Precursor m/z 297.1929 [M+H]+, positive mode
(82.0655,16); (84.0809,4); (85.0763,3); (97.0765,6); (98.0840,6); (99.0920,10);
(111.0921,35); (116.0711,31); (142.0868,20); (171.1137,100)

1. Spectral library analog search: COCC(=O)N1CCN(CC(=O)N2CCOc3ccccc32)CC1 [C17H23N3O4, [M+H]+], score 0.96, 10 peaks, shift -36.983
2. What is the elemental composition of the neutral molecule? C14H24N4O3
3. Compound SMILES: COCC(=O)N1CCN(Cc2nnc(C(C)(C)C)o2)CC1
4. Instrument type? Bruker timsTOF Pro 2
5. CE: 40 eV
6. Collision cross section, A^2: 177.4
